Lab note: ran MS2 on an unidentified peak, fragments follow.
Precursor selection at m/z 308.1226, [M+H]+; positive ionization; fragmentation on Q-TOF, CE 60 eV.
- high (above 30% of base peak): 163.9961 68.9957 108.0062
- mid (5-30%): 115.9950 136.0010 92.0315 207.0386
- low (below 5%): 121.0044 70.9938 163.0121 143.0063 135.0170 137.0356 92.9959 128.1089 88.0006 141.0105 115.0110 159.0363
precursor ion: C12H17F3N3O3+
formula: C12H16F3N3O3
smiles: CC1COCCN1CCNC(=O)c1conc1C(F)(F)F
